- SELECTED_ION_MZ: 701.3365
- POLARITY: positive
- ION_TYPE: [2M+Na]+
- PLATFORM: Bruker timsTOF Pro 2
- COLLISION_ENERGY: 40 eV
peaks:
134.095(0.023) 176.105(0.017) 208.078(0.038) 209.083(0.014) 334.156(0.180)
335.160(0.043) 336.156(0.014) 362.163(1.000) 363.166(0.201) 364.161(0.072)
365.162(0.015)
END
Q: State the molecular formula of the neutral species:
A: C15H25N5O2S
Q: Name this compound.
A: 1-(2,6-dimethylpiperidin-1-yl)-2-{[1-(oxan-4-yl)-1H-1,2,3,4-tetrazol-5-yl]sulfanyl}ethan-1-one
Q: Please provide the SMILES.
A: CC1CCCC(C)N1C(=O)CSc1nnnn1C1CCOCC1
